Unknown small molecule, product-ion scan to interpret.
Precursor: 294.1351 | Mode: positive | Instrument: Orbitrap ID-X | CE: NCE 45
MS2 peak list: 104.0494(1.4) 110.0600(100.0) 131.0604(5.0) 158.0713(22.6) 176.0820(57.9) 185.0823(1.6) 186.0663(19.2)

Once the [M+H]+ adduct is accounted for, M = 294.1351 - 1.0073 = 293.1278 Da.
Mass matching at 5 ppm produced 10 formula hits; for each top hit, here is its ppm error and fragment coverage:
C8H17ClFN9 -0.4 ppm, 49%
C16H15N5O +0.6 ppm, 100%
C12H20FNO6 +1.2 ppm, 49%
C8H19N7O3S +2.8 ppm, 69%
C13H16FN5O2 -3.3 ppm, 100%
Rather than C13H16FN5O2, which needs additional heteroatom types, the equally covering C16H15N5O is selected (+0.6 ppm, RDBE 12).
Which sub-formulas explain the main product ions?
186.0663 C10H8N3O+, loss of C6H8N2
158.0713 C9H8N3+, loss of C7H8N2O
The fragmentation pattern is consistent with Cc1cc(NC(=O)c2cncc(-c3cnn(C)c3)c2)ccn1, formula C16H15N5O.
